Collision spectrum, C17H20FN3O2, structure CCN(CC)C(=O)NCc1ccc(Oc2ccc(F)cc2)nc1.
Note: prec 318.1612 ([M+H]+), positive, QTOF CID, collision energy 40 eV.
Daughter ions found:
#m/z	int
133.040	9
203.074	8
245.073	100
Ion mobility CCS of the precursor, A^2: 179.7
